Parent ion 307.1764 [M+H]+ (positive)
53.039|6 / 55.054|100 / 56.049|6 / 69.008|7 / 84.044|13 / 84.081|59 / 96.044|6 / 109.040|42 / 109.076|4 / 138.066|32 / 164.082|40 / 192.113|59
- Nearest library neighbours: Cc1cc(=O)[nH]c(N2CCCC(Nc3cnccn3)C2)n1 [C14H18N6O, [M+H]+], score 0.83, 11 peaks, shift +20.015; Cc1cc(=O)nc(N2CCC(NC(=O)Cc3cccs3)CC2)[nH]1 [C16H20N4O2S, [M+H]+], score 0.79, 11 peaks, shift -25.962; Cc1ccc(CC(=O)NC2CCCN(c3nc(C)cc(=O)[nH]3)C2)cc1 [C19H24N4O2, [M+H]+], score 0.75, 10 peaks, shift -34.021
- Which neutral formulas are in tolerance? C15H22N4O3 (-0.2 ppm), C13H24F2N4S (+0.5 ppm), C15H30O2S2 (+1.3 ppm), C12H23FN4O4 (-4.0 ppm), C14H26O7 (+4.1 ppm); 8 CHNOPSFCl formulas within 5 ppm
- Top-ranked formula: C15H22N4O3
- Formula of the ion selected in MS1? C15H23N4O3+
- What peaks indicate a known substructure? 84.081 = tetrahydropyridinium (piperidine type)
- Inferred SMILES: Cc1cc(=O)[nH]c(N2CCCC(NC(=O)OCC3CC3)C2)n1
- MS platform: Orbitrap ID-X
- Collision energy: NCE 60
